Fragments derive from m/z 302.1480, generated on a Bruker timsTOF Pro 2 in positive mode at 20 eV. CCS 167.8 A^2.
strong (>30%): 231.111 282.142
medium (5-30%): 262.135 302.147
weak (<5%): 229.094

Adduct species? [M+H]+
What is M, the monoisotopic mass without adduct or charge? 301.1402
Which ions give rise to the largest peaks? 282.142 C14H18F2N3O+, 262.135 C14H17FN3O+, 231.111 C11H14F3N2+
Identify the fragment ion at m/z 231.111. C11H14F3N2+
Neutral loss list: FH (hydrogen fluoride) to 282.142
Which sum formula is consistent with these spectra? C14H18F3N3O
Assigned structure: CC(N)C(=O)N1CCN(c2ccc(C(F)(F)F)cc2)CC1
